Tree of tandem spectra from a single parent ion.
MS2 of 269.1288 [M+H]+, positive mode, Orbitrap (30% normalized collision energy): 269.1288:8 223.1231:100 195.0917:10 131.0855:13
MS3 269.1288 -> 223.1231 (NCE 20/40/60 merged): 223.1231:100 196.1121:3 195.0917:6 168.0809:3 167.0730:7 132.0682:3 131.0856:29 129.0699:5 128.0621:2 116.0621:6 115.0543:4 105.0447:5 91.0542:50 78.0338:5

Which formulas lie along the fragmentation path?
C16H17N2O2+ -(CH2O2)-> C15H15N2+
Anyone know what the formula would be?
C16H16N2O2
SMILES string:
c1ccc(C2CCN(c3cccc(C(=O)O)n3)C2)cc1
